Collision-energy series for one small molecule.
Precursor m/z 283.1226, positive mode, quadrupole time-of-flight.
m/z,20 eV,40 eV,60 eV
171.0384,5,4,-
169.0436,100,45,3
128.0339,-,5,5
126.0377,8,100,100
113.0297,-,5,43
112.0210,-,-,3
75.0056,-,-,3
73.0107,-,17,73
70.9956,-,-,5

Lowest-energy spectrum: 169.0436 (C7H9N2OS+) on top. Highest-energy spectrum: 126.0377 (C6H8NS+) on top.
1. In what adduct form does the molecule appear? [M+H]+
2. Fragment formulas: 169.0436 C7H9N2OS+; 126.0377 C6H8NS+; 113.0297 C5H7NS+
3. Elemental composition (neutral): C12H18N4O2S
4. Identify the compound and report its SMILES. O=C1CN(C(=O)NCCc2ncc(C)s2)CN1CC
5. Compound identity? 3-ethyl-N-[2-(5-methyl-1,3-thiazol-2-yl)ethyl]-4-oxoimidazolidine-1-carboxamide
